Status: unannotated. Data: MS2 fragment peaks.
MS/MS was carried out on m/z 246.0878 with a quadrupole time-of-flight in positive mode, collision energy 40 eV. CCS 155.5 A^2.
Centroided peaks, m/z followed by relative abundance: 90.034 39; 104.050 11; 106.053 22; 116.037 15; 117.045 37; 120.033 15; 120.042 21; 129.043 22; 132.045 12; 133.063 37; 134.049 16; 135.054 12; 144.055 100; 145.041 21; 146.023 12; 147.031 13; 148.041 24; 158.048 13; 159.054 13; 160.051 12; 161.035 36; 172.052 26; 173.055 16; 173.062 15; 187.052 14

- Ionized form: [M+H]+
- State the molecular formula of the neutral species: C12H11N3O3
- Please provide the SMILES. c1(COc2ccc(C#N)cc2OC)noc(C)n1
- Title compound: 3-methoxy-4-[(5-methyl-1,2,4-oxadiazol-3-yl)methoxy]benzonitrile
